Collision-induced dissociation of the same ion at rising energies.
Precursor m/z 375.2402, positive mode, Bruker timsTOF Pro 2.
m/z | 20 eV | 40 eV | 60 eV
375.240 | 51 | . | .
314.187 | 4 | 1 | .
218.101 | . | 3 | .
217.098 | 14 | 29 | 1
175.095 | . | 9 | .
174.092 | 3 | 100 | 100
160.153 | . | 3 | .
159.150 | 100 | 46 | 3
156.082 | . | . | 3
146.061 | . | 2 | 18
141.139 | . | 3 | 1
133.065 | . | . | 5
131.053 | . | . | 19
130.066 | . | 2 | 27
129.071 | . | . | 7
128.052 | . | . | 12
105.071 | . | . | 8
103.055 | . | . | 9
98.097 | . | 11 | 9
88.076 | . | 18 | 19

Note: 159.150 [C8H19N2O+] is the top peak at low CE, replaced by 174.092 [C11H12NO+] once the energy is high.
{"adduct": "[M+H]+", "fragments": "217.098 C12H13N2O2+; 174.092 C11H12NO+; 159.150 C8H19N2O+; 146.061 C9H8NO+; 130.066 C9H8N+; 128.052 C9H6N+; 98.097 C6H12N+; 88.076 C4H10NO+", "formula": "C20H30N4O3", "smiles": "CC1(C)CN(C(=O)NCCN2CCc3ccccc3C2=O)CCN1CCO", "name": "4-(2-hydroxyethyl)-3,3-dimethyl-N-[2-(1-oxo-1,2,3,4-tetrahydroisoquinolin-2-yl)ethyl]piperazine-1-carboxamide"}
